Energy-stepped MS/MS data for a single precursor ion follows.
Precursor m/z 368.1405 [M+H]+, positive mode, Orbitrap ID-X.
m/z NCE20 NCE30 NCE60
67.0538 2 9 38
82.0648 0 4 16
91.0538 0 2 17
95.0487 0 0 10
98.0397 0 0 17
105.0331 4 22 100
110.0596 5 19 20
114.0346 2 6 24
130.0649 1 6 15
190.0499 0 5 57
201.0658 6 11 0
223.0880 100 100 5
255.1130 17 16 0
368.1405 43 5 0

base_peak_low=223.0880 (C11H12FN2O2+); base_peak_high=105.0331 (C7H5O+)
Which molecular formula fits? C20H18FN3O3
Structure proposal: O=C(c1cc(-c2ccccc2)on1)N1CCC(COc2ccc(F)cn2)C1
